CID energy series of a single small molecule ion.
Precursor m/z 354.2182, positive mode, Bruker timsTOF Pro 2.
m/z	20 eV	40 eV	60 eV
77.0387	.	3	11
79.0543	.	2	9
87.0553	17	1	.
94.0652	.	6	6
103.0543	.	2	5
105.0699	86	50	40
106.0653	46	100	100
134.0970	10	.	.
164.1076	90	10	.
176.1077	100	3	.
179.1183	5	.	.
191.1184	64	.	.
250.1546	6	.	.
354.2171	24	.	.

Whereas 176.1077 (C11H14NO+) is the most intense fragment under gentle conditions, 106.0653 (C7H8N+) prevails under harsh ones.
Adduct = [M+H]+
Fragments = 191.1184 C11H15N2O+; 176.1077 C11H14NO+; 164.1076 C10H14NO+; 134.0970 C9H12N+; 106.0653 C7H8N+; 105.0699 C8H9+; 87.0553 C3H7N2O+; 77.0387 C6H5+
Formula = C21H27N3O2
Smiles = CC(C)C(=O)Nc1ccc(CNC(=O)N(C)C(C)c2ccccc2)cc1
Name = 2-methyl-N-[4-({[methyl(1-phenylethyl)carbamoyl]amino}methyl)phenyl]propanamide
